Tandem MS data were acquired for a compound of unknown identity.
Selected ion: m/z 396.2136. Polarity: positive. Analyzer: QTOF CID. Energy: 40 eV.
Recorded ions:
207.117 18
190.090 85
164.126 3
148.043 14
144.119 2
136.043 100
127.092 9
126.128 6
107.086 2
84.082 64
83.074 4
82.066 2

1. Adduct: [M+H]+
2. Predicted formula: C17H31F2N3O3S
3. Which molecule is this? 1-[1-(4,4-difluorocyclohexyl)ethyl]-3-[1-(propane-1-sulfonyl)piperidin-4-yl]urea
4. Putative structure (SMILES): CCCS(=O)(=O)N1CCC(NC(=O)NC(C)C2CCC(F)(F)CC2)CC1
